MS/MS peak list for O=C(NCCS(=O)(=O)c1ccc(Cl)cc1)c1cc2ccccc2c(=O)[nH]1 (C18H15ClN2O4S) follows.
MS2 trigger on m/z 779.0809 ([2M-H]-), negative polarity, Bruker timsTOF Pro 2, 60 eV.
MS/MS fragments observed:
(187.052 100.0)
(174.963 49.0)
(144.046 27.0)
Ion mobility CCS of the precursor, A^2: 251.9
